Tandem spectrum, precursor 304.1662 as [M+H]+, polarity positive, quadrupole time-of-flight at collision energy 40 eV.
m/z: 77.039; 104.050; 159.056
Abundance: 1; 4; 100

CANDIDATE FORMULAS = C16H21N3O3 (+2.1 ppm), C14H23F2N3S (+2.8 ppm), C14H26NO4P (-3.4 ppm), C9H18FN9O2 (+7.2 ppm), C13H25N3O3S (-9.0 ppm); 20 CHNOPSFCl formulas within 10 ppm
FORMULA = C16H21N3O3
PRECURSOR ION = C16H22N3O3+
FRAGMENTS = 159.056 C9H7N2O+
RDBE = 8
SMILES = Cn1nc(C(=O)N(CC(=O)O)CC(C)(C)C)c2ccccc21
